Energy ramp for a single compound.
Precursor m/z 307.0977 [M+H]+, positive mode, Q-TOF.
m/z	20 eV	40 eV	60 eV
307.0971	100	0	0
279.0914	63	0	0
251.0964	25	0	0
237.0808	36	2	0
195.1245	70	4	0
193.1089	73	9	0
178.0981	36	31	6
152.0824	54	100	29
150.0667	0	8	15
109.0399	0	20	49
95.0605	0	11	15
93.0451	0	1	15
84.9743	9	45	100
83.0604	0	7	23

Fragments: 195.1245 C9H15N4O+, 193.1089 C9H13N4O+, 178.0981 C9H12N3O+, 152.0824 C7H10N3O+, 150.0667 C7H8N3O+, 109.0399 C5H5N2O+, 95.0605 C5H7N2+, 93.0451 C5H5N2+
Formula: C12H14N6O2S
Smiles: n1ccc(OC)nc1N1CCN(C(=O)c2csnn2)CC1
